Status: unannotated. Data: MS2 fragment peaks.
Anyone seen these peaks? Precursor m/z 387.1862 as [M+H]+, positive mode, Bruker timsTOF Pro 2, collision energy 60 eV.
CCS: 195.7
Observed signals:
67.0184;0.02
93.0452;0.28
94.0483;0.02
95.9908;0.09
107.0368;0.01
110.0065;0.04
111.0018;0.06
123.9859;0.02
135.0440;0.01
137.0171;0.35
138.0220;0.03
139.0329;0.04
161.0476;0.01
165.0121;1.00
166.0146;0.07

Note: [M+H]+ assumed; M = 387.1862 - 1.0073 = 386.1789 Da.
Formula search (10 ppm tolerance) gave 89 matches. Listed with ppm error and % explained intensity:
C17H27FN4O3S +0.3 ppm, 97%
C18H31N2O3PS -1.0 ppm, 96%
C20H26N4O2S +3.3 ppm, 97%
Equal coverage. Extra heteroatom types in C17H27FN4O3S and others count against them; C20H26N4O2S stands (+3.3 ppm, RDBE 10).
So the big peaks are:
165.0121 C7H5N2OS+, loss of C13H22N2O
139.0329 C6H7N2S+, loss of C14H20N2O2
137.0171 C6H5N2S+, loss of C14H22N2O2
Record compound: N-[2-(diethylamino)-2-(3-methoxyphenyl)ethyl]-3-methylimidazo[2,1-b][1,3]thiazole-2-carboxamide [C20H26N4O2S] CCN(CC)C(CNC(=O)c1sc2nccn2c1C)c1cccc(OC)c1
